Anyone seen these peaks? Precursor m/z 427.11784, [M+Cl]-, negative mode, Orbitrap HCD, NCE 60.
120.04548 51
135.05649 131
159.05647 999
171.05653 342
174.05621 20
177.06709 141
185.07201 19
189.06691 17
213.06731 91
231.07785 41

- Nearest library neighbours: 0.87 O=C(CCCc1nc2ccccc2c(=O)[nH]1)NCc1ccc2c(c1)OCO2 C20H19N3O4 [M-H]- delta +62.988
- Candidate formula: C21H20N4O4
- Parent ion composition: C21H20ClN4O4-
- Substructure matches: amide, lactam, benzene ring, pyrimidine
- Top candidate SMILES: CN1C(=O)COc2cc(NC(=O)CCCc3nc(=O)c4ccccc4[nH]3)ccc21
